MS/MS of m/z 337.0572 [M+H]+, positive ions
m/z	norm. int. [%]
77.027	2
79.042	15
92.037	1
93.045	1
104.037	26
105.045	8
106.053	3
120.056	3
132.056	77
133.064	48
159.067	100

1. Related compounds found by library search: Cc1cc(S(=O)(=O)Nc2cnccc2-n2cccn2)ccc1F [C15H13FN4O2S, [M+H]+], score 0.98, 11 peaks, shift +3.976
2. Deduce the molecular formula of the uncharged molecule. C14H10F2N4O2S
3. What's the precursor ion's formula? C14H11F2N4O2S+
4. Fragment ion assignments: 159.067 C8H7N4+
5. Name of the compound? 2,3-difluoro-N-[4-(1H-pyrazol-1-yl)pyridin-3-yl]benzene-1-sulfonamide
6. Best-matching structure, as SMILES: O=S(=O)(Nc1cnccc1-n1cccn1)c1cccc(F)c1F
7. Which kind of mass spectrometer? Bruker timsTOF Pro 2
8. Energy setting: 60 eV
9. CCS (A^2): 167.5
